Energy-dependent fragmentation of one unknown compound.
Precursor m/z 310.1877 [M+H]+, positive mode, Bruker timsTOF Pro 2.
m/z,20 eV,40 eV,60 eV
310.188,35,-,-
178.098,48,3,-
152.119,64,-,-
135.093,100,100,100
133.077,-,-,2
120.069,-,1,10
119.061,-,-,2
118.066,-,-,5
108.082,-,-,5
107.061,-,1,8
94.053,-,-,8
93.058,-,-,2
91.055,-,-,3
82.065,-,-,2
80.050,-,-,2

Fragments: 178.098 C9H12N3O+, 152.119 C8H14N3+, 135.093 C8H11N2+, 120.069 C7H8N2+
Formula: C14H23N5O3
Smiles: CCOC(=O)NCCNC(=O)NCc1cn2c(n1)CCCC2
